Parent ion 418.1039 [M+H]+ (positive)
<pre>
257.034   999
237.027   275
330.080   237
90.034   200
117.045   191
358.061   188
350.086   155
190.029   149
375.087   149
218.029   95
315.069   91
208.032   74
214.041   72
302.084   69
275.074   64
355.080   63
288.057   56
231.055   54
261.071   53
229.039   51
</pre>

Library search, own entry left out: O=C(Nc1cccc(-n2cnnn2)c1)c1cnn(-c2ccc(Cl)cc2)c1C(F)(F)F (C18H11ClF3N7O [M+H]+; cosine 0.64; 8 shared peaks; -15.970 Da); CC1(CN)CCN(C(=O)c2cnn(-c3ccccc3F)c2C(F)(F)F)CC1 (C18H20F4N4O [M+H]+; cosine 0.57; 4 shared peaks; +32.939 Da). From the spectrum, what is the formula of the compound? C18H11F4N7O. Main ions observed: 257.034 C11H5F4N2O+, 237.027 C11H4F3N2O+. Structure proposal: O=C(Nc1cccc(-c2nnn[nH]2)c1)c1cnn(-c2ccc(F)cc2)c1C(F)(F)F. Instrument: Bruker timsTOF Pro 2. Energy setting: 40 eV. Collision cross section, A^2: 202.2.
